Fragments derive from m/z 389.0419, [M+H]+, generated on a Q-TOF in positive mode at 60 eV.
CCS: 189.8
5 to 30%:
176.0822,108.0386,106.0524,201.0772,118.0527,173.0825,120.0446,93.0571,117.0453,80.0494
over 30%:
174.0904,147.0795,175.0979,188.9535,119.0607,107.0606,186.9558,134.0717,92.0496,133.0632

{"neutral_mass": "388.0335", "fragments": "201.0772 C10H9N4O+, 186.9558 C7H5BrF+, 175.0979 C9H11N4+, 108.0386 C7H5F+, 92.0496 C6H6N+", "formula": "C17H14BrFN4O", "smiles": "Cc1n[nH]c(-c2ccc(NC(=O)Cc3cc(F)ccc3Br)cc2)n1"}
